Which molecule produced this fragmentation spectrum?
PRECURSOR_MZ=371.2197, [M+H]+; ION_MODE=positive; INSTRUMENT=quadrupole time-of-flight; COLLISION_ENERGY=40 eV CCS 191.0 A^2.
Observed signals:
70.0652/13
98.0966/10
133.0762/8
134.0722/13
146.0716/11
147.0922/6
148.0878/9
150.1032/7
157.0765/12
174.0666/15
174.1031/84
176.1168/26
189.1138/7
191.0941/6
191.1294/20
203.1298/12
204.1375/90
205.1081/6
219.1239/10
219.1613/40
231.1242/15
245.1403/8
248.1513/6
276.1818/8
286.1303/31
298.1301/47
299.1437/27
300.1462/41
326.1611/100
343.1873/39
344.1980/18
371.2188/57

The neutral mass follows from [M+H]+ as 371.2197 - 1.0073 = 370.2124 Da.
Filtering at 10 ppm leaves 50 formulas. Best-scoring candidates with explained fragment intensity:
C19H26N6O2 +1.9 ppm, 93%
C19H34N2OS2 +3.2 ppm, 87%
C14H27ClN10 +4.2 ppm, 89%
C18H30N2O6 +5.5 ppm, 89%
Chosen: C19H26N6O2. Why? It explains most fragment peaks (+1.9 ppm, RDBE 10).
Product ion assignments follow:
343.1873 C17H23N6O2+, loss of ethylene (C2H4)
326.1611 C17H20N5O2+, loss of dimethylamine or ethylamine (C2H7N)
300.1462 C15H18N5O2+, loss of C4H9N
298.1301 C15H16N5O2+, loss of C4H11N
286.1303 C14H16N5O2+, loss of C5H11N
219.1613 C12H19N4+, loss of C7H8N2O2
191.1294 C10H15N4+, loss of C9H12N2O2
176.1168 C10H14N3+, loss of C9H13N3O2
174.1031 C10H12N3+, loss of C9H15N3O2
Fragment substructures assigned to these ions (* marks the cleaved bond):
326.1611 *C1CCN(c2nc(C(=O)N3CCc4nocc4C3)nc(C)c2C)C1
219.1613 *c1nc(C)c(C)c(N2CCC(N(C)C)C2)n1
176.1168 *c1nc(C)c(C)c(N2CCC(*)C2)n1
174.1031 *c1nc(C)c(C)c(N2CCC(*)C2)n1
All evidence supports C19H26N6O2 with the connectivity Cc1nc(C(=O)N2CCc3nocc3C2)nc(N2CCC(N(C)C)C2)c1C.
